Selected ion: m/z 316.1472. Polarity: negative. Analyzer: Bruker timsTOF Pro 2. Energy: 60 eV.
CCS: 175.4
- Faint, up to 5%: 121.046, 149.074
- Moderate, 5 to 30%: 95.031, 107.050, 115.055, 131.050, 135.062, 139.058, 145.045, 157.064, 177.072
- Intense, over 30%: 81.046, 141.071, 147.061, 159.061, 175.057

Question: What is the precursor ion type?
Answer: [M-H]-
Question: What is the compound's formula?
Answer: C17H20FN3O2
Question: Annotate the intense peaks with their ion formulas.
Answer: 159.061 C11H8F-, 147.061 C10H8F-, 81.046 C4H5N2-
Question: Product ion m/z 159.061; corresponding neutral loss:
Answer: C6H11N3O2
Question: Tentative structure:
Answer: Cn1nccc1C(=O)NCC1(c2ccc(F)cc2)CCOCC1
